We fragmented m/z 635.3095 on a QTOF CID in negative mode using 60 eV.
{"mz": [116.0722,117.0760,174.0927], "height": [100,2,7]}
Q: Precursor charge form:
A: [2M-H]-
Q: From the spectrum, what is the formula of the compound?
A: C17H22N2O4
Q: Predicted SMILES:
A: CCN(CCC(=O)O)C(=O)Cc1ccc(N2CCCC2=O)cc1
